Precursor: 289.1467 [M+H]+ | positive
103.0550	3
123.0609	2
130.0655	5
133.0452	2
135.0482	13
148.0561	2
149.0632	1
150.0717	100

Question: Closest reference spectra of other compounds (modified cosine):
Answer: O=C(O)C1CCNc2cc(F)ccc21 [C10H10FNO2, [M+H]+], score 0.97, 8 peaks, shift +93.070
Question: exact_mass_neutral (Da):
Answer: 288.1386
Question: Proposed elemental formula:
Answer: C15H17FN4O
Question: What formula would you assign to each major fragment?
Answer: 150.0717 C9H9FN+, 135.0482 C8H6FN+, 130.0655 C9H8N+
Question: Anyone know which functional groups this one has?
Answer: amide, aniline nitrogen, benzene ring, pyrazole, aryl fluoride
Question: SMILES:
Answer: Cc1cc(NC(=O)CN2CCc3ccc(F)cc32)n(C)n1
Question: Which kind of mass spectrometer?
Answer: Bruker timsTOF Pro 2
Question: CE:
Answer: 40 eV
Question: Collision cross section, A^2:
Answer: 169.7
